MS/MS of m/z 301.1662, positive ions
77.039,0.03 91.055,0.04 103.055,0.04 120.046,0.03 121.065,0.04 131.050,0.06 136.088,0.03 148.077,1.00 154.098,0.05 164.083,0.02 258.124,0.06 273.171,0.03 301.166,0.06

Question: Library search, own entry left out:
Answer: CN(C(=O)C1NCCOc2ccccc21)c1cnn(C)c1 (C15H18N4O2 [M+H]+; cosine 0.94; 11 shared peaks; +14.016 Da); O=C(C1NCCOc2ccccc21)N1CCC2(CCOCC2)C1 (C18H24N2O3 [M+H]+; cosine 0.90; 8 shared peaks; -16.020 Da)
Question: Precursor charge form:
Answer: [M+H]+
Question: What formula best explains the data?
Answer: C16H20N4O2
Question: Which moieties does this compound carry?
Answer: amide, secondary amine, benzene ring, pyrazole
Question: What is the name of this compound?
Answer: N-ethyl-N-(1-methyl-1H-pyrazol-4-yl)-2,3,4,5-tetrahydro-1,4-benzoxazepine-5-carboxamide
Question: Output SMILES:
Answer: CCN(C(=O)C1NCCOc2ccccc21)c1cnn(C)c1
Question: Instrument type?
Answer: Bruker timsTOF Pro 2
Question: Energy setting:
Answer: stepped 20/40/60 eV
Question: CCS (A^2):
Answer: 165.3
